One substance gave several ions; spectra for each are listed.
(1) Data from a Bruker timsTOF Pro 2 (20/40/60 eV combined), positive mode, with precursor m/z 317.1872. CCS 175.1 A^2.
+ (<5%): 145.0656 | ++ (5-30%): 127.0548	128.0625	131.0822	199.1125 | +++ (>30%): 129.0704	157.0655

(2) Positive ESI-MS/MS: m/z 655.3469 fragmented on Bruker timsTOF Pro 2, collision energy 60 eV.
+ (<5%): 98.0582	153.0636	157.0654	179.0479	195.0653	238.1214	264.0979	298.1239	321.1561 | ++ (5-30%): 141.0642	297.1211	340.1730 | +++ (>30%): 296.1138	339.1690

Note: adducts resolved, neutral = 316.1799 from 317.1872 as [M+H]+; 316.1788 from 655.3469 as [2M+Na]+.
{"formula": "C18H24N2O3", "fragments": "from the [2M+Na]+ precursor, 339.1690 C18H24N2NaO3+; 297.1211 C15H18N2NaO3+; 179.0479 C13H7O+; 141.0642 C4H10N2NaO2+", "smiles": "CC(O)CNC(=O)NCc1c(OC(C)C)ccc2ccccc12"}
